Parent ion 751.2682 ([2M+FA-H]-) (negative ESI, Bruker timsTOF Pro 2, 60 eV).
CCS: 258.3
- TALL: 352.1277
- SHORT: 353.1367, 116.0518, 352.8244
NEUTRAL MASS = 353.1351
FORMULA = C17H18F3N3O2
FRAGMENTS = 352.1277 C17H17F3N3O2-
RDBE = 9
SMILES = C1CC(C(F)(F)F)N(C(C)=O)CC1NC(=O)c1ccc2[nH]ccc2c1
